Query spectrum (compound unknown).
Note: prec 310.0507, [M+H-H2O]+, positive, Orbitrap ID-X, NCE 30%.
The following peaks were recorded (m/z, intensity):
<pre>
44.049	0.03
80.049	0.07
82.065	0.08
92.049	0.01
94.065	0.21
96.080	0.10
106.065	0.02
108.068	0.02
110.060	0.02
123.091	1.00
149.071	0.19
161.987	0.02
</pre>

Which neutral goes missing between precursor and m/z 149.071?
C6H5Cl2N
Proposed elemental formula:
C14H15Cl2N3O2
Which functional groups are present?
alcohol; urea; benzene ring; aryl chloride
Which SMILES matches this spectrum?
C(NC(=O)Nc1ccc(Cl)c(Cl)c1)C(O)c1cccn1C
